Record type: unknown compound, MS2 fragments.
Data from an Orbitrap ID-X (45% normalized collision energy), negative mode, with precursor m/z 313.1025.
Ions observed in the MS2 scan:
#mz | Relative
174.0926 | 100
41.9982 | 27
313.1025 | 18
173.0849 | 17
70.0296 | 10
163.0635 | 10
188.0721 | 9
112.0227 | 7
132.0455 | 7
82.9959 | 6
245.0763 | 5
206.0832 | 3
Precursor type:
[M-H]-
Assigned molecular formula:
C17H18N2O2S
Suggested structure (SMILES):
O=C(Cc1ccc(NC(=O)C2CC2)cc1)NCc1cccs1
